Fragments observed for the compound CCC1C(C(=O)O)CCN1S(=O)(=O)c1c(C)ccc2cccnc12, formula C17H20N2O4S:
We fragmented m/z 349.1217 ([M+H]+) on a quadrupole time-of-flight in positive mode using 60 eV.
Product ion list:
+++ [above 30% of base peak]: 115.055, 141.058, 142.065 [C10H8N+] | ++ [5-30%]: 114.053, 116.051, 130.065 [C9H8N+], 158.060 | + [below 5%]: 86.061 [C4H8NO+], 89.039, 140.050 [C10H6N+], 160.022 [C9H6NS+]
